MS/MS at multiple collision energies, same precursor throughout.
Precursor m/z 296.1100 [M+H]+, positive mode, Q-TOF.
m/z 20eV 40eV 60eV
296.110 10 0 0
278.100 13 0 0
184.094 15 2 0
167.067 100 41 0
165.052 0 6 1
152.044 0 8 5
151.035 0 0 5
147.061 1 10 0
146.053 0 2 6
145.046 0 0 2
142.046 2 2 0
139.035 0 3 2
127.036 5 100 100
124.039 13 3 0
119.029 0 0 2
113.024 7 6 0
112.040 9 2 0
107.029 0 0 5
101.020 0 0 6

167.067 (C10H9F2+) rules the low-energy spectrum, and 127.036 (C7H5F2+) rules the high-energy one.
Predicted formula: C15H15F2NO3. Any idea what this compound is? 2-{[cyclopropyl(2,5-difluorophenyl)methyl]carbamoyl}cyclopropane-1-carboxylic acid. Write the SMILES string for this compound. O=C(O)C1CC1C(=O)NC(c1cc(F)ccc1F)C1CC1.
